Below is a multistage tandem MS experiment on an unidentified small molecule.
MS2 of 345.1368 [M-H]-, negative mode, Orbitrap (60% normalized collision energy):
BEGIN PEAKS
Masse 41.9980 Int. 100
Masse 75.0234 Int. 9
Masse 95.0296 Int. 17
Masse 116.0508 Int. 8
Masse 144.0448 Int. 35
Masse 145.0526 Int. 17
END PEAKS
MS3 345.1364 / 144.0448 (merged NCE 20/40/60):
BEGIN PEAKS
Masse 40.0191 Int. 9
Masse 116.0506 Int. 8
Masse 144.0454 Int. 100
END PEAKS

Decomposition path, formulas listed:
C17H18FN4O3-, minus C8H12FN3O2 gives C9H6NO-
Formula: C17H19FN4O3
Smiles: Cc1c(NC(=O)N2CC(=O)N(C)C(C)C2)noc1-c1ccccc1F
